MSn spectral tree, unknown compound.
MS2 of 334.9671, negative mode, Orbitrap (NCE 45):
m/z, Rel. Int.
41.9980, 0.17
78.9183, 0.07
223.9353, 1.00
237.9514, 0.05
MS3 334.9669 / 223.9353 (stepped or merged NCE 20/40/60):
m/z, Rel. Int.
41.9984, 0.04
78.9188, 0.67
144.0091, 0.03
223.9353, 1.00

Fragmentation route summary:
C13H8BrN2O4-, minus C5H5NO2 gives C8H3BrNO2-
Question: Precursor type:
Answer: [M-H]-
Question: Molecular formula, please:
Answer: C13H9BrN2O4
Question: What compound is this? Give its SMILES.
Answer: O=C1CCC(N2C(=O)c3ccc(Br)cc3C2=O)C(=O)N1
